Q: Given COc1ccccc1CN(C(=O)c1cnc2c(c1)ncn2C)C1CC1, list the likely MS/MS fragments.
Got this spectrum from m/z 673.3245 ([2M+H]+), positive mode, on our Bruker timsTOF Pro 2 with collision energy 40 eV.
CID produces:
strong (>30%): 121.065 337.166
medium (5-30%): 160.052
weak (<5%): 91.055
Ion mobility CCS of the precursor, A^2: 251.8
